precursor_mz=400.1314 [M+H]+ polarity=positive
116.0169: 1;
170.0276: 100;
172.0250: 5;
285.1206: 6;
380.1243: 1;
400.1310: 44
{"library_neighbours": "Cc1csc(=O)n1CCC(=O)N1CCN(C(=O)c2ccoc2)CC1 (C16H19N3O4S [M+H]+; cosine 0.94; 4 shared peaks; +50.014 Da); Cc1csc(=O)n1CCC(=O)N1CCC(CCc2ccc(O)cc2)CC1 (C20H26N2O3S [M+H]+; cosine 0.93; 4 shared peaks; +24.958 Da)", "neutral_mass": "399.1228", "formula": "C18H20F3N3O2S", "smiles": "Cc1csc(=O)n1CCC(=O)N1CCN(c2cccc(C(F)(F)F)c2)CC1", "instrument": "Bruker timsTOF Pro 2", "collision_energy": "20 eV", "ccs": "183.6"}
